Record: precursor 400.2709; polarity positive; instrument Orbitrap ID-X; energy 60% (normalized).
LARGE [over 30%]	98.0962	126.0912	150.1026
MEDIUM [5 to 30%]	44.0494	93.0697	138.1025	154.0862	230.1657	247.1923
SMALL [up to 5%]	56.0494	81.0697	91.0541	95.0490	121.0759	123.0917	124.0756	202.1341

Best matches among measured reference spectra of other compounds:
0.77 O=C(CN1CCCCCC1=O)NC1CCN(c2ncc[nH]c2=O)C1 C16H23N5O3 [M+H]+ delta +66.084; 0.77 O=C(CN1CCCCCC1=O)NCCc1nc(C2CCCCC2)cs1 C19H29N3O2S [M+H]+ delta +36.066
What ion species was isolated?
[M+H]+
Neutral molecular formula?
C22H33N5O2
Can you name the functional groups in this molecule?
amide; lactam; pyrrolidine; pyrimidine
Substance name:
N-[1-(2-ethyl-6-methylpyrimidin-4-yl)-octahydrocyclopenta[b]pyrrol-3a-yl]-2-(2-oxoazepan-1-yl)acetamide
Propose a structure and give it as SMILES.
CCc1nc(C)cc(N2CCC3(NC(=O)CN4CCCCCC4=O)CCCC23)n1
